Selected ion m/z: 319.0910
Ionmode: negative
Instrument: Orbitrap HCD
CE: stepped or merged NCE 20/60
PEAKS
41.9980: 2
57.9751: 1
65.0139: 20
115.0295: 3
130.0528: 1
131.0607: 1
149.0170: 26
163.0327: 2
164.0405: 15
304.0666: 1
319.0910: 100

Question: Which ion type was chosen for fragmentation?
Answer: [M-H]-
Question: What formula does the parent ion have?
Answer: C19H15N2OS-
Question: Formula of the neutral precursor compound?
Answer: C19H16N2OS
Question: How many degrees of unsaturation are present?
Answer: 13
Question: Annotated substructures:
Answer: amide; nitrile; benzene ring; thiophene
Question: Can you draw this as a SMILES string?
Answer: CCc1c(C)sc(NC(=O)c2cccc3ccccc23)c1C#N
